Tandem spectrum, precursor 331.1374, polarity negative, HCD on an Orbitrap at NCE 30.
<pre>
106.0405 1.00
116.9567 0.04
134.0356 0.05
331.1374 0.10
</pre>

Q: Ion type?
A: [M-H]-
Q: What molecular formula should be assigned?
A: C17H18F2N4O
Q: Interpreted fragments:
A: 134.0356 C6H4N3O-, 106.0405 C5H4N3-
Q: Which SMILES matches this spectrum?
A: O=C(C1NCc2[nH]ncc21)N1CCC(c2cccc(F)c2F)CC1
